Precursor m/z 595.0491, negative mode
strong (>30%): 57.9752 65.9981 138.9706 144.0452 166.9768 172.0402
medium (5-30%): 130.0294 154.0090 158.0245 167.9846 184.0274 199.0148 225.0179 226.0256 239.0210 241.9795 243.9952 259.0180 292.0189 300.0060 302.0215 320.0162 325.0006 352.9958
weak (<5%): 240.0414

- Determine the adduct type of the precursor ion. [M-H]-
- So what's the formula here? C23H13F9N4O3S
- What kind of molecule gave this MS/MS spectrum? Phenylpropanoids and polyketides > Cinnamic acids and derivatives > Cinnamic acid amides
- Can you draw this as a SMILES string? COc1cc(C=C(C#N)C(=O)Nc2nnc(C(F)(F)F)s2)ccc1OCc1ccc(C(F)(F)F)cc1C(F)(F)F
- MS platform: Orbitrap ID-X
- CE: NCE 60%
